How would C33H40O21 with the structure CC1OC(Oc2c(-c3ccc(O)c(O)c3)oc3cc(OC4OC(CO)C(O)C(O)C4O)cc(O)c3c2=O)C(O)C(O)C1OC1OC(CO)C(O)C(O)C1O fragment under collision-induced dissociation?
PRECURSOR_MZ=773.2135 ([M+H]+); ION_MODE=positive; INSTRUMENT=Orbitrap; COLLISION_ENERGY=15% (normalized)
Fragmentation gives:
465.102,"1.000" = C21H21O12+ | 303.050,"0.607" = C15H11O7+ | 129.054,"0.382" = C6H9O3+ | 111.044,"0.306" = C6H7O2+ | 85.028,"0.241" = C4H5O2+ | 255.086,"0.160" = C12H15O6+ | 145.049,"0.152" = C6H9O4+ | 83.049,"0.139" = C5H7O+
